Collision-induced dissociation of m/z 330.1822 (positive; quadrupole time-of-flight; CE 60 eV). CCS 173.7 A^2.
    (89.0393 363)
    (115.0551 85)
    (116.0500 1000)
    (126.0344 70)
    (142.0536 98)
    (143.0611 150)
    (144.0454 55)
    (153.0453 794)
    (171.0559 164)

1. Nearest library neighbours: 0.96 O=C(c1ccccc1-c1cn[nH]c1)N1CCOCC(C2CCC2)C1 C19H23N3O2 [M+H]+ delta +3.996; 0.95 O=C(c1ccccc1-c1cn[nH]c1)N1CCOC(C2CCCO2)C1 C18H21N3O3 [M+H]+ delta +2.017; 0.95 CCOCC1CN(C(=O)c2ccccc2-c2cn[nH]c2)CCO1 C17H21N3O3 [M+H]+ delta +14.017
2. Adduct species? [M+H]+
3. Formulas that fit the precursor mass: C11H23N9OS (+0.9 ppm), C18H23N3O3 (+3.0 ppm), C16H25F2N3S (+3.6 ppm), C12H25F2N3O5 (-4.0 ppm), C23H23NO (-9.2 ppm); 34 CHNOPSFCl formulas within 10 ppm
4. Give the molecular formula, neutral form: C18H23N3O3
5. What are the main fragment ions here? 153.0453 C10H5N2+, 116.0500 C8H6N+, 89.0393 C7H5+
6. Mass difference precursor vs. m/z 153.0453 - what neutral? C8H19NO3
7. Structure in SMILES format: CC(C)OCC1CN(C(=O)c2ccccc2-c2cn[nH]c2)CCO1
8. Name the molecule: 2-[(propan-2-yloxy)methyl]-4-[2-(1H-pyrazol-4-yl)benzoyl]morpholine
